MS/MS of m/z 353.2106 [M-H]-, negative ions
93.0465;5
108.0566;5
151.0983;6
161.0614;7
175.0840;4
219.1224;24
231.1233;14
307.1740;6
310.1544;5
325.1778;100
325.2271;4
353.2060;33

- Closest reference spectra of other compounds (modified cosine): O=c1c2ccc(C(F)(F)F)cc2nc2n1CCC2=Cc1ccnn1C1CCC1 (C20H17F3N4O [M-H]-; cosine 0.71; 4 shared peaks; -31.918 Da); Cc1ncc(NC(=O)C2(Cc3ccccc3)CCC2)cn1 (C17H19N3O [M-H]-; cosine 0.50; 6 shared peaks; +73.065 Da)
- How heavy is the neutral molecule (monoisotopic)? 354.2168
- Composition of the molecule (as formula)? C19H26N6O
- Proposed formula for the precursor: C19H25N6O-
- Main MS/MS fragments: 325.1778 C17H21N6O-; 310.1544 C16H18N6O-; 231.1233 C12H15N4O-; 151.0983 C7H11N4-; 108.0566 C5H6N3-; 93.0465 C5H5N2-
- Any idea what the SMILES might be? CC1CN(c2ccccn2)CC1C(=O)NCc1nnc(C2CCC2)n1C
- MS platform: Bruker timsTOF Pro 2
- CE: 40 eV
- Collision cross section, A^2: 204.9
